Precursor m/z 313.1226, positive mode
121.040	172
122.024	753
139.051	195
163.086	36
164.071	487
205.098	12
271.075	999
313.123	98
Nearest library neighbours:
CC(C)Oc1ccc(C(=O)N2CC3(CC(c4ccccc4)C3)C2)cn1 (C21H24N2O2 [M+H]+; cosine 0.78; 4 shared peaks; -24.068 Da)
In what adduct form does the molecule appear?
[M+H]+
How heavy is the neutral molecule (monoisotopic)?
312.1144
Possible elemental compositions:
C14H20N2O4S (+3.0 ppm), C10H20N2O9 (-5.0 ppm), C12H23ClFN2O2P (-5.3 ppm), C15H21O5P (+8.5 ppm); 49 CHNOPSFCl formulas within 10 ppm
Composition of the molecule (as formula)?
C14H20N2O4S
What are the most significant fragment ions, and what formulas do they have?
271.075 C11H15N2O4S+; 164.071 C9H10NO2+; 139.051 C6H7N2O2+; 122.024 C6H4NO2+; 121.040 C6H5N2O+
Tentative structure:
CC(C)Oc1ncccc1C(=O)NC1(C)CCS(=O)(=O)C1
Name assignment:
N-(3-methyl-1,1-dioxo-1lambda6-thiolan-3-yl)-2-(propan-2-yloxy)pyridine-3-carboxamide
Which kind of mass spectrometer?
Bruker timsTOF Pro 2
CE:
20 eV
CCS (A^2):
251.1
